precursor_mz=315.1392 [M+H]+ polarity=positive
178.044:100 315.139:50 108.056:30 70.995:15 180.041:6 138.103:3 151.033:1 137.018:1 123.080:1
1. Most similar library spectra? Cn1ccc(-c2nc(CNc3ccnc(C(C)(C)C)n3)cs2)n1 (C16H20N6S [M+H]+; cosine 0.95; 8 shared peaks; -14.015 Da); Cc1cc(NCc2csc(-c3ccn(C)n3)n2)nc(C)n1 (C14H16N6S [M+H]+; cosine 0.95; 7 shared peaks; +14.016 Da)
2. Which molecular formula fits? C15H18N6S
3. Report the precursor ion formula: C15H19N6S+
4. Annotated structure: CC(C)c1cc(NCc2csc(-c3ccn(C)n3)n2)ncn1
5. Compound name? N-{[2-(1-methyl-1H-pyrazol-3-yl)-1,3-thiazol-4-yl]methyl}-6-(propan-2-yl)pyrimidin-4-amine
6. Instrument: Bruker timsTOF Pro 2
7. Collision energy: 20/40/60 eV combined
8. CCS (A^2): 177.1
